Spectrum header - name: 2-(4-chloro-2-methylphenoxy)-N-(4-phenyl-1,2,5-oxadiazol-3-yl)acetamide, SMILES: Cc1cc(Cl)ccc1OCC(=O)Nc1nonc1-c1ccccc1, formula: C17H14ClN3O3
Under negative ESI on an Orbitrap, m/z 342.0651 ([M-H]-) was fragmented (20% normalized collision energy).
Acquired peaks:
"mz","Abundance"
"141.010","100"
"223.027","7"
"239.022","11"
"342.064","25"
